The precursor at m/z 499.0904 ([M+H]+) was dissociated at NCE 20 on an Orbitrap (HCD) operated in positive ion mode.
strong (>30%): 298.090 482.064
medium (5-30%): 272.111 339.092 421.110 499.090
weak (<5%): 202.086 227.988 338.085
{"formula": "C25H23ClN2O3S2", "name": "GNE-140", "smiles": "O=C1NC(c2ccc(N3CCOCC3)cc2)(c2ccsc2)CC(O)=C1Sc1ccccc1Cl"}
